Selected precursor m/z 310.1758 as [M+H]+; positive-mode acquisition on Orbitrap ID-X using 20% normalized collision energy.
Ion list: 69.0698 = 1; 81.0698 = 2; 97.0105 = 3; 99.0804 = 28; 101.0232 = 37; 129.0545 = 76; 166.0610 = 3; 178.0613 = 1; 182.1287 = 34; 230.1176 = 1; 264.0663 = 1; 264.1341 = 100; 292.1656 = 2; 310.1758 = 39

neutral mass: 309.1689
precursor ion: C15H24N3O4+
fragments: 264.1341 C13H18N3O3+, 129.0545 C6H9O3+, 101.0232 C4H5O3+
neutral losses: C2H6O (ethanol) to 264.1341
formula: C15H23N3O4
rdbe: 6
groups: ester; amide; pyrazole
smiles: CCOC(=O)CCC(=O)Nc1cnn(CC2CCOCC2)c1
